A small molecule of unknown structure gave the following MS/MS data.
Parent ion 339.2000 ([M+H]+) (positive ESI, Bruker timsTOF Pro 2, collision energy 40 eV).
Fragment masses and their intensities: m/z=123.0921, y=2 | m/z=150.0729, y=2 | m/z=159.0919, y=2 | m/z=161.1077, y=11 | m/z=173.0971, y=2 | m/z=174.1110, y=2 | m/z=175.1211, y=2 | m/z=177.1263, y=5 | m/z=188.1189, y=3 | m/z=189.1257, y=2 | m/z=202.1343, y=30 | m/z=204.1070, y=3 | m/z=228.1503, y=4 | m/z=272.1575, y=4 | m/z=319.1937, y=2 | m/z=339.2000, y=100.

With [M+H]+ as the ion type, we get M = 339.2000 - 1.0073 = 338.1927.
27 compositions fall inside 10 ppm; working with C17H24F2N4O (+2.7 ppm; RDBE 7).
The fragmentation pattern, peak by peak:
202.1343 C12H16N3+, loss of C5H9F2NO
161.1077 C10H13N2+, loss of C7H12F2N2O
Substructures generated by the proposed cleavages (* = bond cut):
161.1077 *c1nc(C2CC2)nc2c1CCC2
So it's OCC(F)(F)CN1CCN(c2nc(C3CC3)nc3c2CCC3)CC1, which fits C17H24F2N4O.
